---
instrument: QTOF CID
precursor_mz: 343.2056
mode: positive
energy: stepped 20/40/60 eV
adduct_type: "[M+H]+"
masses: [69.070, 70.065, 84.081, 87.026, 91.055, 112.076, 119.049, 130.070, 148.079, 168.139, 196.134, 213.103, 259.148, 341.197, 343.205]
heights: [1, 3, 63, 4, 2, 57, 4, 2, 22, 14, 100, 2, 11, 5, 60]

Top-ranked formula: C17H30N2O3S. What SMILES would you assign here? C1CCC(C(=O)N2CCS(=O)C(C)C2C)CN1C(=O)C(C)CC. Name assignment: 2,3-dimethyl-4-[1-(2-methylbutanoyl)piperidine-3-carbonyl]-1lambda4-thiomorpholin-1-one.
